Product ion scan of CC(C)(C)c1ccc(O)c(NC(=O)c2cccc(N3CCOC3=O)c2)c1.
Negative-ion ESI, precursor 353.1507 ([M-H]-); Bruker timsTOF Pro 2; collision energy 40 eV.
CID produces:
Dominant:
190.0874	291.1512
Intermediate:
174.0562	175.0646	289.1359	309.1625	353.1533
Minor:
174.0921	275.1195	335.1410	337.1207
